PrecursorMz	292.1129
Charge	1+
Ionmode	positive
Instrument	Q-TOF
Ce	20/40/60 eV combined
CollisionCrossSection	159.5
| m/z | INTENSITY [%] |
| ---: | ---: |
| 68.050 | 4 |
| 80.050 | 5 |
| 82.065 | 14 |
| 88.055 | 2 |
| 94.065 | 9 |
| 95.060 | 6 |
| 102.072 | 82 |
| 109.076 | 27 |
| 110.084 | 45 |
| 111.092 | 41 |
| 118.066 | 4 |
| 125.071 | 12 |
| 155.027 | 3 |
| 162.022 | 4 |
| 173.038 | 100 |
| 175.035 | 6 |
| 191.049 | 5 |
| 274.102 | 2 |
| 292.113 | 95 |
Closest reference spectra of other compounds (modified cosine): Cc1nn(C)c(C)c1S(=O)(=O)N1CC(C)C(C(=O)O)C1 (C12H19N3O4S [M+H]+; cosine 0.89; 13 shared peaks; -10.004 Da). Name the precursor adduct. [M+H]+. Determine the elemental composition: C11H18FN3O3S. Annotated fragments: 173.038 C6H9N2O2S+, 110.084 C6H10N2+, 102.072 C5H9FN+. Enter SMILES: C1C(F)CC(CO)N1S(=O)(=O)c1c(C)nn(C)c1C.
